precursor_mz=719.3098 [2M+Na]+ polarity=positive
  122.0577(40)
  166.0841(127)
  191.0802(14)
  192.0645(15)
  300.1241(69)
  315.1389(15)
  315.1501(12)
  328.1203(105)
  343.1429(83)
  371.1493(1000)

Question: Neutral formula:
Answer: C17H21FN4O3
Question: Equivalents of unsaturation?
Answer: 9
Question: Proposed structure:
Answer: COCC1CC(OC)CN1C(=O)c1cn(-c2cc(C)cc(F)c2)nn1
Question: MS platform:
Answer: Bruker timsTOF Pro 2
Question: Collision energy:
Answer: 60 eV
Question: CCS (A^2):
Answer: 268.6
